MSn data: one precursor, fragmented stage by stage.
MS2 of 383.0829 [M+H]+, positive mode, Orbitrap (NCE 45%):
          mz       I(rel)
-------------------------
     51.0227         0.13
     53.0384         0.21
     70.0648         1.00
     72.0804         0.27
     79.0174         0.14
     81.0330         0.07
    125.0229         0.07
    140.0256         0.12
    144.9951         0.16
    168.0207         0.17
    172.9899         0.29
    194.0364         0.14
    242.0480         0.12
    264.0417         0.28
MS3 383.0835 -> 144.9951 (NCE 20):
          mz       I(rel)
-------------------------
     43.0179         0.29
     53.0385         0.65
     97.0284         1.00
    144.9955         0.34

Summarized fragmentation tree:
C17H20ClN2O4S+ -(C12H15ClN2O)-> C5H5O3S+
MolecularFormula:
C17H19ClN2O4S
Can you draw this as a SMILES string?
c1(C)ccc(Cl)cc1NC(=O)c1cc(S(=O)(=O)N2CCCC2)c(C)o1
